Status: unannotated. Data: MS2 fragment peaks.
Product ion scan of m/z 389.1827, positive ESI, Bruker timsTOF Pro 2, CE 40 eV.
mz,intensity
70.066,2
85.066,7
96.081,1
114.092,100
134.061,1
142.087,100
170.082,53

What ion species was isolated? [M+H]+
Neutral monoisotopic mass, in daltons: 388.1747
Determine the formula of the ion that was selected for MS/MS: C19H25N4O5+
Interpreted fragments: 170.082 C8H12NO3+; 142.087 C7H12NO2+; 114.092 C6H12NO+; 85.066 C5H9O+
Ion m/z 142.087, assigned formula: C7H12NO2+
What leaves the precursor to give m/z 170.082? C11H13N3O2
Neutral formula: C19H24N4O5
double_bond_equivalents: 10
Structural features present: amide; lactam; alcohol; methoxy; benzene ring
Structure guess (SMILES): COc1ccccc1-c1noc(C(C)NC(=O)CN2CCCCC(O)C2=O)n1
